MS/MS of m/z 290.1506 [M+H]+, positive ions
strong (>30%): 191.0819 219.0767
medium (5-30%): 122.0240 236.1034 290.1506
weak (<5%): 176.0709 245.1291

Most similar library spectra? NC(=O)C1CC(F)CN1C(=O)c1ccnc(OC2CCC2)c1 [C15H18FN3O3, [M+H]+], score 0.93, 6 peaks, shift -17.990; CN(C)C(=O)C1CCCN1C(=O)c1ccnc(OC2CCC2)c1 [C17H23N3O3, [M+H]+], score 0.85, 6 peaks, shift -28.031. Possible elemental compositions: C15H19N3O3 (+2.4 ppm), C12H23ClF3NO (+4.5 ppm), C13H16FN7 (-6.2 ppm); 19 CHNOPSFCl formulas within 10 ppm. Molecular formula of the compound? C15H19N3O3. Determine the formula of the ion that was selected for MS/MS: C15H20N3O3+. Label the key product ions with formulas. 245.1291 C14H17N2O2+, 236.1034 C11H14N3O3+, 219.0767 C11H11N2O3+, 191.0819 C10H11N2O2+, 122.0240 C6H4NO2+. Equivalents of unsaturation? 8. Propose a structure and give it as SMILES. NC(=O)C1CCCN1C(=O)c1ccnc(OC2CCC2)c1. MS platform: Bruker timsTOF Pro 2. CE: 20 eV. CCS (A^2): 170.3.
